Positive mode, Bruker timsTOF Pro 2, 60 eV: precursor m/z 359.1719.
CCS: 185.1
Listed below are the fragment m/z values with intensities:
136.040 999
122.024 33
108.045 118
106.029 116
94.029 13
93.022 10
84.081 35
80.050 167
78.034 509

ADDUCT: [M+H]+
PRECURSOR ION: C18H23N4O4+
FRAGMENTS: 136.040 C7H6NO2+; 80.050 C5H6N+; 78.034 C5H4N+
FORMULA: C18H22N4O4
NAME: 2-methoxy-3-(2-{5-[(2R)-oxolan-2-yl]-1,3,4-oxadiazol-2-yl}piperidine-1-carbonyl)pyridine
SMILES: C1CCCN(C(=O)c2cccnc2OC)C1c1nnc(C2CCCO2)o1
